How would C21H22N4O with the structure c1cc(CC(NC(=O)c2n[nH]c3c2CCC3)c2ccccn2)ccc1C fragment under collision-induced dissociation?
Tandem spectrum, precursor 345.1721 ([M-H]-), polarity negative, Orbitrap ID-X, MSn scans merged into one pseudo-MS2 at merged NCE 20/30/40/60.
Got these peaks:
strong (>30%): 41.998 150.067 345.172 240.101
medium (5-30%): 107.061 78.011 52.019 237.103
weak (<5%): 105.046 239.119
